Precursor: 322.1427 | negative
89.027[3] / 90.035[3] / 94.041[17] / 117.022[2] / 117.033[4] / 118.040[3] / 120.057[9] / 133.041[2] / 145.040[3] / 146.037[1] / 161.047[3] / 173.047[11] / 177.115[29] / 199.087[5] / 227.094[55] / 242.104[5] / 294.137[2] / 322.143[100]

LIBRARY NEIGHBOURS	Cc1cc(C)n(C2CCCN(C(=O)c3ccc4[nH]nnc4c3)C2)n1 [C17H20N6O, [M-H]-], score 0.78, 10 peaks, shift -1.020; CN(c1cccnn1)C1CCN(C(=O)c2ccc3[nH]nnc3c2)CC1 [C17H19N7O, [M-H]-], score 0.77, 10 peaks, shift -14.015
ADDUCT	[M-H]-
NEUTRAL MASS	323.1495
FORMULA	C16H17N7O
FRAGMENTS	227.094 C12H11N4O-; 177.115 C9H13N4-; 173.047 C8H5N4O-; 120.057 C6H6N3-; 94.041 C4H4N3-
GROUPS	amide; benzene ring; piperidine
SMILES	n1n[nH]c2ccc(C(=O)N3CCC(Nc4cccnn4)CC3)cc12
INSTRUMENT	Bruker timsTOF Pro 2
COLLISION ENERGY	40 eV
CCS	187.0
